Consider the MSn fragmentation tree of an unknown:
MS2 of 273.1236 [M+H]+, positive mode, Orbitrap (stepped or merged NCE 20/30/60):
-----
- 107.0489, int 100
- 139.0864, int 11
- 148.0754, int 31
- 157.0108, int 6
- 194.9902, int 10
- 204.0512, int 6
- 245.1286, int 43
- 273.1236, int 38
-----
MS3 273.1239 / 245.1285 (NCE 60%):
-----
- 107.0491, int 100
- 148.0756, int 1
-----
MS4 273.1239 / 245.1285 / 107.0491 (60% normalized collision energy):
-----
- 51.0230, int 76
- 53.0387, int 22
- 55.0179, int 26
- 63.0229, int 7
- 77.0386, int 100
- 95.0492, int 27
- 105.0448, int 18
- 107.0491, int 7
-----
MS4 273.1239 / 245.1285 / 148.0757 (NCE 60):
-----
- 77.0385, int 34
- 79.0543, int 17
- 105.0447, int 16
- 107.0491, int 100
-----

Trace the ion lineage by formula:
C15H17N2O3+, minus CO gives C14H17N2O2+, minus C7H10N2O gives C7H7O+
C15H17N2O3+, minus CO gives C14H17N2O2+, minus C5H7NO gives C9H10NO+
{"formula": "C15H16N2O3", "class": "Organic acids and derivatives > Carboxylic acids and derivatives > Amino acids, peptides, and analogues", "smiles": "CN1C(=O)C2CCCN2C(=O)C1=Cc1ccc(O)cc1"}
